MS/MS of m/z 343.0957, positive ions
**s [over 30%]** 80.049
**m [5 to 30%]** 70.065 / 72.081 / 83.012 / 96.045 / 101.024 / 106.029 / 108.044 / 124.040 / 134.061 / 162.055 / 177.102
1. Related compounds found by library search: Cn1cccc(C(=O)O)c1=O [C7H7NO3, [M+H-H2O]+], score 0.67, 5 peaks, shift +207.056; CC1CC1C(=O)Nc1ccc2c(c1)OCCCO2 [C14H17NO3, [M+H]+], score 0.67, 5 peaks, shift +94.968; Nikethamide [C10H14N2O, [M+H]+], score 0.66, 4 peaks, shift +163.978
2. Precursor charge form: [M+H]+
3. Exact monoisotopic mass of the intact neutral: 342.0886
4. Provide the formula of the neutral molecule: C14H18N2O6S
5. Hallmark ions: 70.065 = pyrrolinium (proline/pyrrolidine immonium)
6. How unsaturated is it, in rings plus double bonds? 7
7. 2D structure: CC(C(=O)O)C(=O)Nc1cc(S(=O)(=O)N2CCCC2)ccc1O
8. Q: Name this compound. 2-{[2-hydroxy-5-(pyrrolidine-1-sulfonyl)phenyl]carbamoyl}-2-methylacetic acid
9. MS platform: Bruker timsTOF Pro 2
10. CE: 60 eV
11. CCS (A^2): 178.5
